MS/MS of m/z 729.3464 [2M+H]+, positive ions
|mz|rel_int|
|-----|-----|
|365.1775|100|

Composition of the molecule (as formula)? C21H21FN4O. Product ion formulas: 365.1775 C21H22FN4O+. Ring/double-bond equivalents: 13. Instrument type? Bruker timsTOF Pro 2. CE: 40 eV. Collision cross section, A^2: 264.0.
